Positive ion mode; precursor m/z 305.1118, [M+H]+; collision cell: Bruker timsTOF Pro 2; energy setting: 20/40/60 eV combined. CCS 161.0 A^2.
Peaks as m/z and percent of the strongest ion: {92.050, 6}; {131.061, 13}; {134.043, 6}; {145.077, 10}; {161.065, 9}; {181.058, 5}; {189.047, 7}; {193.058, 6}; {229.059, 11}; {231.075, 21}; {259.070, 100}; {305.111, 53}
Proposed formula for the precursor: C13H16F3N2O3+. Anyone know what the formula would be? C13H15F3N2O3. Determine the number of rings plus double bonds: 6. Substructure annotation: ester, aniline nitrogen, pyridine, morpholine, trifluoromethyl. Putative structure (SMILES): C(C)OC(=O)c1cccnc1N1CCOC(C(F)(F)F)C1.
